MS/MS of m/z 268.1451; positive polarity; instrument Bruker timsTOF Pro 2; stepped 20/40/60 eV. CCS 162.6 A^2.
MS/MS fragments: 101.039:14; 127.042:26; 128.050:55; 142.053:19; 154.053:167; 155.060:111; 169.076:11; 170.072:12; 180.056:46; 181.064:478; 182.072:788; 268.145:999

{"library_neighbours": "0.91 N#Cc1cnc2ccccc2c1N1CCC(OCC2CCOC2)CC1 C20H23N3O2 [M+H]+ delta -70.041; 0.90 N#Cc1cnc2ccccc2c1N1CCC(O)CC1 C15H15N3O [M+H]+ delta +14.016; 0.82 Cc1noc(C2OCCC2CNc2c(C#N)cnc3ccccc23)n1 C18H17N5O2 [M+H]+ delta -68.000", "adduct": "[M+H]+", "formula": "C16H17N3O", "fragments": "182.072 C11H8N3+; 180.056 C11H6N3+; 155.060 C10H7N2+; 154.053 C10H6N2+; 128.050 C9H6N+", "rdbe": "10", "smiles": "C1CC(OC)CCN1c1c(C#N)cnc2ccccc12"}
